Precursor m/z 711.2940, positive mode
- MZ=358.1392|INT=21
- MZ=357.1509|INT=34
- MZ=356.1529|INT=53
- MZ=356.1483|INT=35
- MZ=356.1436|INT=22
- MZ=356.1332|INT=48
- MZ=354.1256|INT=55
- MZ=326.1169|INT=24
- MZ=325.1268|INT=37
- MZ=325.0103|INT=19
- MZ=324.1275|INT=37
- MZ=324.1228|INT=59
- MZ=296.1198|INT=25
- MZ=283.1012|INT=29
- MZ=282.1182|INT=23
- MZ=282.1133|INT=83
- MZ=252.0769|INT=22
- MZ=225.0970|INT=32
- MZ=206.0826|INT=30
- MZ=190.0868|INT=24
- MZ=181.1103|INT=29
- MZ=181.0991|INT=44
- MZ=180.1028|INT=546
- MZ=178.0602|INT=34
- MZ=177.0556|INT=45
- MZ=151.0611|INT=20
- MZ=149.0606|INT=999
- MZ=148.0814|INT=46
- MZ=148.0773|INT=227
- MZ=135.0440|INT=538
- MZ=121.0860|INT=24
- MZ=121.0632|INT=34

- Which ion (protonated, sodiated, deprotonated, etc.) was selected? [2M+H]+
- Neutral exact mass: 355.1420
- Write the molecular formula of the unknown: C20H21NO5
- Elemental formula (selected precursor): C40H43N2O10+
- Fragment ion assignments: 356.1483 C20H22NO5+, 324.1228 C19H18NO4+, 282.1133 C17H16NO3+, 180.1028 C10H14NO2+, 177.0556 C10H9O3+, 149.0606 C9H9O2+, 148.0773 C9H10NO+, 135.0440 C8H7O2+
- Any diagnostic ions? 135.0440 = methylenedioxybenzyl or methoxybenzoyl
- How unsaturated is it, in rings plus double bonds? 11
- Notes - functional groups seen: ester, amide, methoxy, benzene ring
- Structure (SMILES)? COC(=O)c1ccc(CN(C)C(=O)CCc2ccc3c(c2)OCO3)cc1
- MS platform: Bruker timsTOF Pro 2
- CE: 60 eV
- Collision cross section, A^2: 263.6
